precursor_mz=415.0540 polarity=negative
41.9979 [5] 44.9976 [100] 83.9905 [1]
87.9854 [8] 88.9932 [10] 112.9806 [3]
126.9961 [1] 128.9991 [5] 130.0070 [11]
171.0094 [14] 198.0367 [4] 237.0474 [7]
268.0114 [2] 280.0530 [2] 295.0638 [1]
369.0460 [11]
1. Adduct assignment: [M+HCOO]-
2. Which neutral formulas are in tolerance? C17H14N4O2S2 (-0.1 ppm), C8H11F5N4O7 (+2.7 ppm), C16H18O6S2 (+3.6 ppm), C12H15ClF3N4O2P (-4.1 ppm); 92 CHNOPSFCl formulas within 5 ppm
3. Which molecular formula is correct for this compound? C17H14N4O2S2
4. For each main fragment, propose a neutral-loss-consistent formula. 41.9979 CNO-
5. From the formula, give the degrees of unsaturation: 13
6. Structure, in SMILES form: c1ccc2c(c1)N(Cc1nnc(SCC(N)=O)o1)c1ccccc1S2
7. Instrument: Orbitrap ID-X
8. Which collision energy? NCE 20%
